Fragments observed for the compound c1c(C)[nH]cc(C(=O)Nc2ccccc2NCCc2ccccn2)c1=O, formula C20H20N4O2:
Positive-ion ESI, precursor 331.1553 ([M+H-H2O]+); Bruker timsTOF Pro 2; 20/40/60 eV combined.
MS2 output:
intense:
106.0660 226.0982 331.1552
moderate:
78.0343
faint:
81.0700 98.0976 125.0705 142.0983
